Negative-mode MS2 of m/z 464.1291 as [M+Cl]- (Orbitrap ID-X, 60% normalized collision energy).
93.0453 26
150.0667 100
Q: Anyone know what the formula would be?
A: C24H20FN5O2
Q: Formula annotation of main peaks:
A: 150.0667 C7H8N3O-, 93.0453 C5H5N2-
Q: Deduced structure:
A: O=C(Cc1cn(-c2ccccc2)nc1-c1ccc(F)cc1)NCC(=O)Nc1cccnc1
